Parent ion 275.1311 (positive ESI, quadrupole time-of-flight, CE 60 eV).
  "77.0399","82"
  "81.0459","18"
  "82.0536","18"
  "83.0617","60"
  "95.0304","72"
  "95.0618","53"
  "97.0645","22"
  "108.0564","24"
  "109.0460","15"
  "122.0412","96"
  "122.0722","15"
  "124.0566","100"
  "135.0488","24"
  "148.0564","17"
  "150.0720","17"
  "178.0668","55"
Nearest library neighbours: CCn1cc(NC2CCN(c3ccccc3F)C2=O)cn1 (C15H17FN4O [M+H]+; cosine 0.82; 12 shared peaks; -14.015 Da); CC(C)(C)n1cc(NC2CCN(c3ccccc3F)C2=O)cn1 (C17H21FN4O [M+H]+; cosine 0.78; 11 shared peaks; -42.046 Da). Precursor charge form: [M+H]+. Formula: C14H15FN4O. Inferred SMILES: Cn1cc(NC2CCN(c3ccccc3F)C2=O)cn1.
